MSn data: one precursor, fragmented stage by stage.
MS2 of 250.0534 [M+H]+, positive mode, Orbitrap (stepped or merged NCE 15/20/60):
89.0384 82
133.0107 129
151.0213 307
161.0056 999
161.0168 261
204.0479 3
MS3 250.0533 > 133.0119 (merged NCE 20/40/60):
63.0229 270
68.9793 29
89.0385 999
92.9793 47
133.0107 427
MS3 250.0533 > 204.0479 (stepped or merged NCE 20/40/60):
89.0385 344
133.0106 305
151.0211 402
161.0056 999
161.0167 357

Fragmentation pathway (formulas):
C12H12NO3S+ -(CH2O2)-> C11H10NOS+
formula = C12H11NO3S
smiles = CC(NC(=O)c1ccc2sccc2c1)C(=O)O
